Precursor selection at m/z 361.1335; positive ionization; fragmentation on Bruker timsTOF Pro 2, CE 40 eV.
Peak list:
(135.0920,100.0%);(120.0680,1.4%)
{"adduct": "[M+H]+", "neutral_mass": "360.1256", "formula": "C17H20N4O3S", "fragments": "135.0920 C8H11N2+", "smiles": "O=C1NCCc2ccc(S(=O)(=O)NCc3cn4c(n3)CCCC4)cc21"}
